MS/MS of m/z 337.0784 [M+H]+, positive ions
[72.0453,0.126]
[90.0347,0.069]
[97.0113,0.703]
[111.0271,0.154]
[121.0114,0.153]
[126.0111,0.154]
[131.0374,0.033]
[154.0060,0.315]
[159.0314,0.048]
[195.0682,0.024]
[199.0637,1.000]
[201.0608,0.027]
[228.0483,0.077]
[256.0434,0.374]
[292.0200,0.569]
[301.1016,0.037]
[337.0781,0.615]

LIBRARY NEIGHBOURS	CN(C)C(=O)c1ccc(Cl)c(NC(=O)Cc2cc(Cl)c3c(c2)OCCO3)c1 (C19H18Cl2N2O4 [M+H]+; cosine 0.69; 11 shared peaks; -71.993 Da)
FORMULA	C16H17ClN2O2S
FRAGMENTS	292.0200 C14H11ClNO2S+; 256.0434 C14H10NO2S+; 199.0637 C9H12ClN2O+; 154.0060 C7H5ClNO+; 126.0111 C6H5ClN+; 121.0114 C7H5S+; 111.0271 C6H7S+; 97.0113 C5H5S+
GROUPS	amide, benzene ring, thiophene, aryl chloride
SMILES	CN(C)C(=O)c1ccc(Cl)c(NC(=O)CCc2ccsc2)c1
INSTRUMENT	Bruker timsTOF Pro 2
COLLISION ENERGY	20/40/60 eV combined
